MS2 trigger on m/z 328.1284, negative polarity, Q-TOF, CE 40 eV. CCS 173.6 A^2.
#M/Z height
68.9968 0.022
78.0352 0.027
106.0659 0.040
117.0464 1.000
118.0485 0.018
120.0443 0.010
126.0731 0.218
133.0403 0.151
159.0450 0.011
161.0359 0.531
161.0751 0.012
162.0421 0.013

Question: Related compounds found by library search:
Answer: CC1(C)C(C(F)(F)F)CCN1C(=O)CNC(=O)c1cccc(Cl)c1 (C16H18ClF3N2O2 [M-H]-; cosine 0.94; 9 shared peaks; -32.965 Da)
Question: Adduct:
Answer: [M-H]-
Question: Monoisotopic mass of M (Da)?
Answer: 329.1351
Question: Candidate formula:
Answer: C15H18F3N3O2
Question: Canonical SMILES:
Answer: CC1(C)C(C(F)(F)F)CCN1C(=O)CNC(=O)c1cccnc1
